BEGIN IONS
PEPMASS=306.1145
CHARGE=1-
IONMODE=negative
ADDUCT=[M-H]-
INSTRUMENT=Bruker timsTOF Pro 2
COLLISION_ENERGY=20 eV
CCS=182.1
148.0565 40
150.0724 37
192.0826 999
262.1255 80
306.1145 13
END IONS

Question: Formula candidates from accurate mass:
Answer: C16H18FNO4 (-0.7 ppm), C19H17NO3 (+3.0 ppm), C8H19F2N3O7 (+8.7 ppm); 35 CHNOPSFCl formulas within 10 ppm
Question: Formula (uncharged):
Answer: C16H18FNO4
Question: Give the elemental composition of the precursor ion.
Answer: C16H17FNO4-
Question: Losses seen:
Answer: CO2 (carbon dioxide) to 262.1255
Question: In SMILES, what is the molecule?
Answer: c12cc(F)c(C(=O)O)cc1CN(C(=O)CC1(O)CCC1)CC2
